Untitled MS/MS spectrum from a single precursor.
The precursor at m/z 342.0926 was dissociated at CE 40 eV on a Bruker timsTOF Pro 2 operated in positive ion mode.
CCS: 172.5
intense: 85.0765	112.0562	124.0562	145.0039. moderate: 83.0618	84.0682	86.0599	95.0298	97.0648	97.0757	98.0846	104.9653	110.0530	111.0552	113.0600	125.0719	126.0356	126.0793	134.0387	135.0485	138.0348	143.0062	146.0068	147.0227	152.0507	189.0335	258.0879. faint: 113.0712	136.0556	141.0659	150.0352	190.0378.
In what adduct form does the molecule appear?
[M+H]+
Mass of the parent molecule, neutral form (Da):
341.0846
Q: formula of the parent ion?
C14H17FN3O4S+
What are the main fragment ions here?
152.0507 C8H7FNO+, 124.0562 C7H7FN+, 112.0562 C6H7FN+, 104.9653 C2HO3S+, 85.0765 C4H9N2+
Which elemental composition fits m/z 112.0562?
C6H7FN+
What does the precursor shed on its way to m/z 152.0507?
C6H10N2O3S
Which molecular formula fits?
C14H16FN3O4S
Anyone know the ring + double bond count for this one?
8
functional_groups:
amide; benzene ring; aryl fluoride
Report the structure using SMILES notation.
CCCc1noc(CS(=O)(=O)CC(=O)Nc2cccc(F)c2)n1
